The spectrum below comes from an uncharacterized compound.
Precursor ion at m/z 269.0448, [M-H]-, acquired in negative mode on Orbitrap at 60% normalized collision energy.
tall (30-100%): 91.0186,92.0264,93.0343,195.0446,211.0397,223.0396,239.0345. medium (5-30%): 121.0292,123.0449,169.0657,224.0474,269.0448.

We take [M-H]-, so the intact neutral weighs 269.0448 + 1.0073 = 270.0521 Da.
The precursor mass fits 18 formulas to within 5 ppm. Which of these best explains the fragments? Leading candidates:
C7H14N2O7S -0.4 ppm, 80%
C9H11N4O4P +1.1 ppm, 72%
C13H12F2O2S -2.0 ppm, 91%
C15H10O5 -2.8 ppm, 100%
C7H12ClFN4O4 -3.8 ppm, 84%
The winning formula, C15H10O5, shows a -2.8 ppm deviation and RDBE 11.
Formulas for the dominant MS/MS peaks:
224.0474 C14H8O3-, loss of CHO2
223.0396 C14H7O3-, loss of CH2O2
93.0343 C6H5O-, loss of C9H4O4
92.0264 C6H4O-, loss of C9H5O4
91.0186 C6H3O-, loss of C9H6O4
Interpreted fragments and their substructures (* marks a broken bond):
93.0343 *c1ccc(O)cc1
92.0264 *c1ccc(O)cc1
91.0186 *c1ccc(O)cc1
Everything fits 3,7,4'-Trihydroxyflavone, C15H10O5, SMILES c1(O)ccc(-c2oc3cc(O)ccc3c(=O)c2O)cc1.
What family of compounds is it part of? Flavonoids / Flavones
